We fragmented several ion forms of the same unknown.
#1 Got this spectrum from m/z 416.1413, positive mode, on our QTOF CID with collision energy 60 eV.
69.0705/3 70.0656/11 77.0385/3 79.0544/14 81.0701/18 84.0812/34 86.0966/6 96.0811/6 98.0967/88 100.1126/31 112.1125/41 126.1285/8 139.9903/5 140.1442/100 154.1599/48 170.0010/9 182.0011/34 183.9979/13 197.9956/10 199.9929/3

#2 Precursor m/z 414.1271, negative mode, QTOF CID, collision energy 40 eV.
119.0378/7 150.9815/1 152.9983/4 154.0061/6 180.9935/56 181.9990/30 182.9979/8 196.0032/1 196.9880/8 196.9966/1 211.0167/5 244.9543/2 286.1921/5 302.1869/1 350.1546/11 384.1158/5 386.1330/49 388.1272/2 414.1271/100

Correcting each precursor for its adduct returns 415.1340 from 416.1413 as [M+H]+; 415.1344 from 414.1271 as [M-H]-.
{"formula": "C18H26ClN3O4S", "fragments": "from the [M-H]- precursor, 386.1330 C17H25ClN3O3S-; 384.1158 C17H23ClN3O3S-; 350.1546 C17H24N3O3S-; 180.9935 C8H4ClNO2-; 154.0061 C7H5ClNO-", "smiles": "CCCCN1CCCCC1CNS(=O)(=O)c1cc2c(cc1Cl)NC(=O)CO2"}
